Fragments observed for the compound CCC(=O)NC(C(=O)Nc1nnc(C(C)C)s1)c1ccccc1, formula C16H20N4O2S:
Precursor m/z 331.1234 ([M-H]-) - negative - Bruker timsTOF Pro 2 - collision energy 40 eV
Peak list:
72.9875:199 102.0356:34 116.0504:37 131.0615:69 142.0445:630 160.0760:42 162.0920:259 174.0672:999 188.0716:626 230.0935:101 275.0957:27
Ion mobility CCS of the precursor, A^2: 188.5
